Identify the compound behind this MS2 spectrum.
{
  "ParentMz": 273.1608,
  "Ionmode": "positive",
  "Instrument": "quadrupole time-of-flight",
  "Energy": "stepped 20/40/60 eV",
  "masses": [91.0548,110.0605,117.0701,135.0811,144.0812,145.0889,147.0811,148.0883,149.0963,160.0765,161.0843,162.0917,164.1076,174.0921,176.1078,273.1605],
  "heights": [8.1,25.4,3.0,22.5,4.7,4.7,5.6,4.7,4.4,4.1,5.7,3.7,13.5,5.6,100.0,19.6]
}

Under [M+H]+, neutral M equals 273.1608 - 1.0073 = 272.1535 Da.
15 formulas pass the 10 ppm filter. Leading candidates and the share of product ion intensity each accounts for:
C13H21FN2O3 -0.4 ppm, 37%
C7H22FN6O2P +3.4 ppm, 82%
C16H20N2O2 +3.8 ppm, 100%
C11H21ClN6 +7.0 ppm, 78%
C9H17FN8O +9.5 ppm, 100%
Equal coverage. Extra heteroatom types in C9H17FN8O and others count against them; C16H20N2O2 stands (+3.8 ppm, RDBE 8).
Fragment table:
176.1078 C11H14NO+, loss of C5H7NO
164.1076 C10H14NO+, loss of C6H7NO
161.0843 C10H11NO+, loss of C6H10NO
147.0811 C10H11O+, loss of C6H10N2O
135.0811 C9H11O+, loss of C7H10N2O
110.0605 C6H8NO+, loss of C10H13NO
91.0548 C7H7+, loss of C9H14N2O2; benzyl/tropylium
Fragment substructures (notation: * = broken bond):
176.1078 *CN1CCc2ccc(OC)cc2C1
164.1076 *N1CCc2ccc(OC)cc2C1
161.0843 *N1CCc2ccc(OC)cc2C1
147.0811 *CCc1ccc(OC)cc1C*
Spectrum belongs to 2-[(4,5-dimethyl-1,3-oxazol-2-yl)methyl]-7-methoxy-1,2,3,4-tetrahydroisoquinoline (C16H20N2O2); structure given as COc1ccc2c(c1)CN(Cc1nc(C)c(C)o1)CC2.
